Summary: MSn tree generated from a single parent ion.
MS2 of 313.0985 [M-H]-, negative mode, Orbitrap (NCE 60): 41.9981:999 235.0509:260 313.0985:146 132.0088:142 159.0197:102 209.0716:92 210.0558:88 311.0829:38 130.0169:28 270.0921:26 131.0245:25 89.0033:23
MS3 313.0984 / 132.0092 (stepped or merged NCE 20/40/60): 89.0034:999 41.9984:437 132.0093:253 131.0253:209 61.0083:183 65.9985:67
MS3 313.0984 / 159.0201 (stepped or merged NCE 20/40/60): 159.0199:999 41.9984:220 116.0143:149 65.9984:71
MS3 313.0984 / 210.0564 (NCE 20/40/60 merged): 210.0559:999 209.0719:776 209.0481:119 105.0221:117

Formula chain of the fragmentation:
C20H13N2O2-, minus C12H10 gives C8H3N2O2-
Formula	C20H14N2O2
Smiles	O=C(Nc1ccc2nc(-c3ccccc3)oc2c1)c1ccccc1
Name	N-(2-phenyl-1,3-benzoxazol-6-yl)benzamide
